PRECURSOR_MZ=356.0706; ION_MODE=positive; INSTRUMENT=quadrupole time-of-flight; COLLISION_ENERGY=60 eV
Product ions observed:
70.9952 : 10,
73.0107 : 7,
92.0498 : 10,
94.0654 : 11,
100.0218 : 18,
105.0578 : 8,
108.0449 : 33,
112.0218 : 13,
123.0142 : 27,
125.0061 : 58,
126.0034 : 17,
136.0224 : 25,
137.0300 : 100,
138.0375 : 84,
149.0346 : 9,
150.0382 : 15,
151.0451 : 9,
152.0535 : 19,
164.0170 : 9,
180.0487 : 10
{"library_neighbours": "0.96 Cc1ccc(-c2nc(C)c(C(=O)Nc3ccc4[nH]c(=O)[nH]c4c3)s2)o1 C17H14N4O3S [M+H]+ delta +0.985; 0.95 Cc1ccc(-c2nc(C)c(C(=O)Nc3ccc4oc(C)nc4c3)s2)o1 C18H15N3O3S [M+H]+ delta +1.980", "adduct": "[M+H]+", "formula": "C17H13N3O4S", "fragments": "138.0375 C7H8NS+, 137.0300 C7H7NS+, 108.0449 C6H6NO+", "groups": "amide, benzene ring, furan, thiazole", "name": "4-methyl-2-(5-methylfuran-2-yl)-N-(2-oxo-2,3-dihydro-1,3-benzoxazol-5-yl)-1,3-thiazole-5-carboxamide", "smiles": "Cc1ccc(-c2nc(C)c(C(=O)Nc3ccc4oc(=O)[nH]c4c3)s2)o1"}
